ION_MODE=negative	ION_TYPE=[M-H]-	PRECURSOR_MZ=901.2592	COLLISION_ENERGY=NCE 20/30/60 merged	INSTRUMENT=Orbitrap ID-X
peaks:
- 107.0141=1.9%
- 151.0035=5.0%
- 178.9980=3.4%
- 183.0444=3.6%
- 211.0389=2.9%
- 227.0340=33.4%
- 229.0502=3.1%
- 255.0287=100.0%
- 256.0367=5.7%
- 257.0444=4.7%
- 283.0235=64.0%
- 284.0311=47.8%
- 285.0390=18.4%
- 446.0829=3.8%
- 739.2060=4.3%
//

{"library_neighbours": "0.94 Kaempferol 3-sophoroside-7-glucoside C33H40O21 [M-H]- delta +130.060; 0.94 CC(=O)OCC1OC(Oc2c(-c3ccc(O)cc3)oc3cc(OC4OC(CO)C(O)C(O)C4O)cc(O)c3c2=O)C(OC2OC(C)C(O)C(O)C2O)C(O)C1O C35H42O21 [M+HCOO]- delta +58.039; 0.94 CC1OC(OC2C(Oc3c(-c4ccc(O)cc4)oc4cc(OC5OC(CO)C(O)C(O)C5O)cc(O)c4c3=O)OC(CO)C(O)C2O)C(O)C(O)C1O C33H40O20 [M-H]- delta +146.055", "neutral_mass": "902.2692", "formula": "C39H50O24", "class": "Flavonoids / Flavonoid glycosides", "smiles": "C1(O)C(COC2OC(C)C(O)C(O)C2O)OC(Oc2c(-c3ccc(O)cc3)oc3cc(OC4OC(CO)C(O)C(O)C4OC4OC(C)C(O)C(O)C4O)cc(O)c3c2=O)C(O)C1O"}
